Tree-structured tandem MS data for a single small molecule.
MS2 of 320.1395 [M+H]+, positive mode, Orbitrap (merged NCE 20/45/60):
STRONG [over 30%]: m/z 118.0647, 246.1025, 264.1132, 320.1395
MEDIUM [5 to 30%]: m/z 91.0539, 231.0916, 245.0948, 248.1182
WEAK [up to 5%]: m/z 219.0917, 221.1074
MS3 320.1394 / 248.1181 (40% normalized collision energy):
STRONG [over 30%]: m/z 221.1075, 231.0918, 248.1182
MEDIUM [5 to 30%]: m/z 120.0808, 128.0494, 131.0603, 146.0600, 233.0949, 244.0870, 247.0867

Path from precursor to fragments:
C19H18N3O2+, minus C3H4O2 gives C16H14N3+
{"formula": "C19H17N3O2", "smiles": "CCOC(=O)c1nc(N2CCc3ccccc32)c2ccccc2n1"}
